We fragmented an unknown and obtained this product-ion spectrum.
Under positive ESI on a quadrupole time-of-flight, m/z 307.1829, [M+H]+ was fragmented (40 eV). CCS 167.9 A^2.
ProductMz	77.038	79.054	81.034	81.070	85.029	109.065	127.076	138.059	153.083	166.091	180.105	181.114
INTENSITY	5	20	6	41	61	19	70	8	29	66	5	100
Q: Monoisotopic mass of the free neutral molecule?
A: 306.1744
Q: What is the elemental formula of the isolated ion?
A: C17H24FN2O2+
Q: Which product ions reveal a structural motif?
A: 77.038 = phenyl
Q: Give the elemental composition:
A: C17H23FN2O2
Q: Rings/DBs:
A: 7
Q: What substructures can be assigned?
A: amide, aniline nitrogen, benzene ring, aryl fluoride
Q: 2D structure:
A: CN1CCCN(C(=O)CCC2CCCO2)c2cc(F)ccc21
